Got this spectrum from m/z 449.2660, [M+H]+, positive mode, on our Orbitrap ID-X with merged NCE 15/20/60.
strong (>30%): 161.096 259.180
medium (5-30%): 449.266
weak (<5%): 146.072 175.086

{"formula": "C25H32N6O2", "fragments": "259.180 C16H23N2O+, 161.096 C11H13O+", "rdbe": "13", "smiles": "CCOc1ccc(-n2nnnc2CN2CCN(C(=O)c3ccc(C(C)(C)C)cc3)CC2)cc1"}
